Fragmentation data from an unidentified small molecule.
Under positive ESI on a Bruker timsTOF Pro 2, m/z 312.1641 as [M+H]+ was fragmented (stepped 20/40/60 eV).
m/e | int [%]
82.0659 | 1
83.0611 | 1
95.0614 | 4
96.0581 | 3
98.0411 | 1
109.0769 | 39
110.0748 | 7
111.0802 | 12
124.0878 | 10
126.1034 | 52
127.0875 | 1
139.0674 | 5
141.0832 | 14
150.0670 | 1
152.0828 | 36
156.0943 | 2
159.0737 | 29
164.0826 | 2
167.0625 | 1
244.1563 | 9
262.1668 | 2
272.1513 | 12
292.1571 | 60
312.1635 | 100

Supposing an [M+H]+ ion, M works out to 312.1641 - 1.0073 = 311.1568 Da.
Candidates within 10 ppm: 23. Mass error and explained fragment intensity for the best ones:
C11H20F3N5O2 -0.3 ppm, 78%
C16H23ClFN3 +1.2 ppm, 66%
C14H19F2N5O +3.4 ppm, 93%
C17H18FN5 +7.1 ppm, 69%
C9H22FN7O2S +9.2 ppm, 70%
The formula C14H19F2N5O best accounts for the observed fragments, at +3.4 ppm and RDBE 7.
Fragment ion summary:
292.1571 C14H19FN5O+, loss of hydrogen fluoride (FH)
272.1513 C14H18N5O+, loss of F2H2
159.0737 C7H9F2N2+, loss of C7H11N3O
152.0828 C7H10N3O+, loss of C7H10F2N2
126.1034 C6H12N3+, loss of C8H8F2N2O
Interpreted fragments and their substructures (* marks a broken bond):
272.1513 *C(*)n1nc(C)c(CC(=O)Nc2c(C)c(C)nn2C)c1C
159.0737 *Cc1c(C)nn(C(F)F)c1C
152.0828 *C(=O)Nc1c(C)c(C)nn1C
126.1034 *Nc1c(C)c(C)nn1C
The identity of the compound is C(F)(F)n1nc(C)c(CC(=O)Nc2c(C)c(C)nn2C)c1C, formula C14H19F2N5O.
